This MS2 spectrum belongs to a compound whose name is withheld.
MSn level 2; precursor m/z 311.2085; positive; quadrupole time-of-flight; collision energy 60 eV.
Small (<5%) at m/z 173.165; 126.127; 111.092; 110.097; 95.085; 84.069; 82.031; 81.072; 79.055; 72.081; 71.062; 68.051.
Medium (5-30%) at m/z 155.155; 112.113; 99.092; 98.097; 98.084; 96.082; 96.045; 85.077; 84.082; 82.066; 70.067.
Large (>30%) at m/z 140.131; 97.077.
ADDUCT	[M+H]+
FORMULA	C15H26N4O3
RDBE	5
GROUPS	alcohol, tertiary amine, urea, piperazine
SMILES	c1(C)cc(CNC(=O)N2CCN(CC(C)(C)O)CC2C)on1
